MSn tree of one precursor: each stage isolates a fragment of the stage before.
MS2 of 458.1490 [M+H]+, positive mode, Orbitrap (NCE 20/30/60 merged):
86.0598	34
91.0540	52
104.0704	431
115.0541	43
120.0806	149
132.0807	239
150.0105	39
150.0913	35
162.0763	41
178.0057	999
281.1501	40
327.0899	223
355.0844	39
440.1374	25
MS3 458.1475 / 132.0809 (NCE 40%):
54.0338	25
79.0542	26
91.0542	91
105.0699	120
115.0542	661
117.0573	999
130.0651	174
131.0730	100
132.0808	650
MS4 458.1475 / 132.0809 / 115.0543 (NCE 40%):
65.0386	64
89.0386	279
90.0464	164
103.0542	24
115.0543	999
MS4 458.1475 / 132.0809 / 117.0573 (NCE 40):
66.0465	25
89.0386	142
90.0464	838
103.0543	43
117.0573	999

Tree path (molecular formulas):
C23H25ClN3O5+, minus C14H15ClN2O5 gives C9H10N+, minus H3N gives C9H7+
C23H25ClN3O5+, minus C14H15ClN2O5 gives C9H10N+, minus CH3 gives C8H7N+
Question: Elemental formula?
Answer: C23H24ClN3O5
Question: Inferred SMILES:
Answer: O=C(NC(Cc1ccccc1)C(O)C(=O)N1CC(O)C(O)C1)c1cc2cc(Cl)ccc2[nH]1
Question: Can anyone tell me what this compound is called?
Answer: Ingliforib
